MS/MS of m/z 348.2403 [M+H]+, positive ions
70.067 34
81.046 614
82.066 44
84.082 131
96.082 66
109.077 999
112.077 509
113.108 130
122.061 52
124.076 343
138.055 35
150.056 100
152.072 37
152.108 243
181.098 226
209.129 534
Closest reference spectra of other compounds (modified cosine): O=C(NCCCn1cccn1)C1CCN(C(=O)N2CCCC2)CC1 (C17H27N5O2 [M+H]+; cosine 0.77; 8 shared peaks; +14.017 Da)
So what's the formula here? C18H29N5O2
What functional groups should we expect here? amide; tertiary amine; imidazole
SMILES: CCn1ccnc1CN1CCCN(C(=O)C2(C(=O)NC)CCC2)CC1
Compound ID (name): 1-{4-[(1-ethyl-1H-imidazol-2-yl)methyl]-1,4-diazepane-1-carbonyl}-N-methylcyclobutane-1-carboxamide
Instrument: Bruker timsTOF Pro 2
Which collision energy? 60 eV
CCS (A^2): 180.0
